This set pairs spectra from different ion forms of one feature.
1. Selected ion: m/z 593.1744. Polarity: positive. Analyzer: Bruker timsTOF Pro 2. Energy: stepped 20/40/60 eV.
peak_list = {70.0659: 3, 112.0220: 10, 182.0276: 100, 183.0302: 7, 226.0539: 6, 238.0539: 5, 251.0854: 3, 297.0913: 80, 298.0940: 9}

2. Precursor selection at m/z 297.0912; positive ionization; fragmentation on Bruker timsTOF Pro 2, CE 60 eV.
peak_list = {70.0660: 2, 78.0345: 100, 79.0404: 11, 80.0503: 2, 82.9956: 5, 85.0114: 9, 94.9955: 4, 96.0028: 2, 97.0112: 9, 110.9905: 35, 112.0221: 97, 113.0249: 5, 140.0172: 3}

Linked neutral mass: 296.0836 from 593.1744 as [2M+H]+; 296.0839 from 297.0912 as [M+H]+
{"formula": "C13H16N2O4S", "fragments": "from the [M+H]+ precursor, 112.0221 C5H6NS+, 110.9905 C5H3OS+, 97.0112 C5H5S+, 85.0114 C4H5S+, 78.0345 C5H4N+", "smiles": "CC(=O)NCc1ccc(C(=O)N2CCCC2C(=O)O)s1", "name": "(2R)-1-[5-(acetamidomethyl)thiophene-2-carbonyl]pyrrolidine-2-carboxylic acid"}
